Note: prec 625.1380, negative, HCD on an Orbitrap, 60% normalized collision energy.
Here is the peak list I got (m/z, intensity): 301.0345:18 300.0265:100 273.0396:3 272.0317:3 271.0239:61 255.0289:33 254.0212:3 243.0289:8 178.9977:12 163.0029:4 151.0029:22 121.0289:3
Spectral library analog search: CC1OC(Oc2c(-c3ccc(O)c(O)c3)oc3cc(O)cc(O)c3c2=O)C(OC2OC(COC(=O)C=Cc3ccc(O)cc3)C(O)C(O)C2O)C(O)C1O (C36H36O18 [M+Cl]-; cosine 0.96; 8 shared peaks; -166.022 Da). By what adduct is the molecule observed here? [M-H]-. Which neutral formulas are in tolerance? C26H32Cl2N6O6S (-4.5 ppm), C30H31ClN4O5S2 (+4.5 ppm), C27H30O17 (-4.8 ppm); 567 CHNOPSFCl formulas within 5 ppm. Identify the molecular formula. C27H30O17. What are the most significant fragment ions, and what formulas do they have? 301.0345 C15H9O7-; 300.0265 C15H8O7-; 272.0317 C14H8O6-; 271.0239 C14H7O6-; 255.0289 C14H7O5-; 254.0212 C14H6O5-; 163.0029 C8H3O4-; 151.0029 C7H3O4-. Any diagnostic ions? 151.0029 = flavonoid A-ring RDA ion (1,3A-). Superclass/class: Flavonoids. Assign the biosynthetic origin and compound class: Shikimates and Phenylpropanoids / Flavonoids / Flavonols. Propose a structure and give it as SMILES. O=c1c(OC2OC(COC3OC(CO)C(O)C(O)C3O)C(O)C(O)C2O)c(-c2ccc(O)c(O)c2)oc2cc(O)cc(O)c12. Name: Quercetin 3-gentiobioside. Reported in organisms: Vicia faba, Vachellia tortilis, Arnica viscosa and 19 more.
